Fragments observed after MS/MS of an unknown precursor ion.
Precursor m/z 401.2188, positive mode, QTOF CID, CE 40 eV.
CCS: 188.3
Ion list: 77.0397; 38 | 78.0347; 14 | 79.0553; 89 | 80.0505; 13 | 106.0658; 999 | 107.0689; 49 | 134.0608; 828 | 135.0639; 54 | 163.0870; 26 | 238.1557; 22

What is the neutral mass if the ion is [M+H]+? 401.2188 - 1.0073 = 400.2115 Da.
At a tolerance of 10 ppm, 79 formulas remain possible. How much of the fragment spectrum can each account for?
C14H28N10O2S -0.5 ppm, 100%
C21H28N4O4 +1.2 ppm, 100%
C18H29FN4O5 -1.7 ppm, 100%
Candidate C21H28N4O4 preferred (+1.2 ppm, RDBE 10); candidates such as C14H28N10O2S achieve the same coverage only with more heteroatom kinds.
Interpretation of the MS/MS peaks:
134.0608 C8H8NO+, loss of C13H21N3O3
106.0658 C7H8N+, loss of C14H21N3O4
79.0553 C6H7+, loss of C15H22N4O4
77.0397 C6H5+, loss of C15H24N4O4
Top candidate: 1-(1-cyclopropyl-1H-pyrrole-2-carbonyl)-4-ethoxy-4-{3-[(2R)-oxolan-2-yl]-1,2,4-oxadiazol-5-yl}piperidine, C21H28N4O4, SMILES CCOC1(c2nc(C3CCCO3)no2)CCN(C(=O)c2cccn2C2CC2)CC1
Exact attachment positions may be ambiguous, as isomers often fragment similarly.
